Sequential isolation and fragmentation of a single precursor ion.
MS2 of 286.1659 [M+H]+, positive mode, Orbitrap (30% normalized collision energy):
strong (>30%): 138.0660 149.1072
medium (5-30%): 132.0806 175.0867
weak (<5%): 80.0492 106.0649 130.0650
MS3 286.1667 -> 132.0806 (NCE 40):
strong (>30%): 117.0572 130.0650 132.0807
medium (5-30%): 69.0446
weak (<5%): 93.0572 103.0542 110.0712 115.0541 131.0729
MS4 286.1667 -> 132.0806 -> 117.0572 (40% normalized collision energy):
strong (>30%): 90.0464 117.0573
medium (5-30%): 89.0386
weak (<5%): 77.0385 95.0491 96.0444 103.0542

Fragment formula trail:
C15H20N5O+ -(C6H10N4O)-> C9H10N+ -(CH3)-> C8H7N+
{"formula": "C15H19N5O", "smiles": "C1CCC(c2cccnc2)N1C(=O)Nc1cc(C)nn1C"}
